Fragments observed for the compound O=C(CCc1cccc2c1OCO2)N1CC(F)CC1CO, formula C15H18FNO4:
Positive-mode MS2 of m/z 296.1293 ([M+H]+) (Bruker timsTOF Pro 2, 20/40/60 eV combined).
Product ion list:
big peaks [30-100%]: 102.072 [C5H9FN+]	120.083 [C5H11FNO+]	135.045	296.130 [C15H19FNO4+]. mid-size peaks [5-30%]: 77.040	82.066 [C5H8N+]	91.055 [C4H8FO+]	119.050	149.061. small peaks [0-5%]: 79.055	105.034	177.056.
